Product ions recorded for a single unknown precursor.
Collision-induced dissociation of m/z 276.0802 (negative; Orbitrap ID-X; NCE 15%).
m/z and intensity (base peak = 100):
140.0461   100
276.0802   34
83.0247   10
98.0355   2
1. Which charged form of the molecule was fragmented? [M-H]-
2. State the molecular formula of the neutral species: C13H15N3O2S
3. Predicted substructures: amide, thioether, benzene ring
4. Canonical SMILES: C1(C)(c2ccccc2)SC(NC(C)=O)=NN1C(C)=O
